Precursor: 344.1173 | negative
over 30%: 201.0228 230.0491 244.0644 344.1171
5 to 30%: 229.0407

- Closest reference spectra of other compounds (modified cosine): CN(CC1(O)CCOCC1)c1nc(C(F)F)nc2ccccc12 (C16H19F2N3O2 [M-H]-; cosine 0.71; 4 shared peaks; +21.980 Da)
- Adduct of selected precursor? [M-H]-
- Formula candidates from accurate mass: C10H22Cl2FN7O (-0.3 ppm), C18H20ClN3O2 (+0.5 ppm), C11H22F3N5S2 (-6.7 ppm); 64 CHNOPSFCl formulas within 10 ppm
- Which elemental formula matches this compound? C18H20ClN3O2
- Precursor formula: C18H19ClN3O2-
- Loss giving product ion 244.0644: C5H8O2
- Groups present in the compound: alcohol; nitrile; benzene ring; pyridine; aryl chloride
- Please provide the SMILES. Cc1cc(Cl)c2ncc(C#N)c(N(C)CC3(O)CCOCC3)c2c1
- Which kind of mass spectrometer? Bruker timsTOF Pro 2
- Which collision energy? 20 eV
- Collision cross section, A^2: 199.0
